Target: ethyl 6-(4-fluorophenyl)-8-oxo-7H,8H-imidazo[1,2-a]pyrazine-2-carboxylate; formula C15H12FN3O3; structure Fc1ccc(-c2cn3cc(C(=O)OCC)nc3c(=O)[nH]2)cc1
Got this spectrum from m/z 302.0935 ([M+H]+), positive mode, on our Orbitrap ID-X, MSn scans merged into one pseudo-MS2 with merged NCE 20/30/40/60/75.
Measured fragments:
MODERATE [5 to 30%]: 121.045, 133.045, 134.040, 146.040, 173.051, 200.062, 256.052, 302.093
MAJOR [over 30%]: 135.048, 274.062
